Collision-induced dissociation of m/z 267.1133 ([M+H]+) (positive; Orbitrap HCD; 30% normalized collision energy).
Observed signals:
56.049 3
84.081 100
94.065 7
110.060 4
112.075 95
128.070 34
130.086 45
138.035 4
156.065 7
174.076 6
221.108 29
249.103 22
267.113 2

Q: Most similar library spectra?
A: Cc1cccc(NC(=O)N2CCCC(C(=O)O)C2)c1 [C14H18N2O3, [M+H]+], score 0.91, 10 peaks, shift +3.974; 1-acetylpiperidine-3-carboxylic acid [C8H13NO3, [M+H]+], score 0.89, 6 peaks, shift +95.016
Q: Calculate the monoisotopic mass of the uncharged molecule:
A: 266.1067
Q: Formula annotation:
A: C13H15FN2O3
Q: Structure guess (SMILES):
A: O=C(O)C1CCCN(C(=O)Nc2ccccc2F)C1
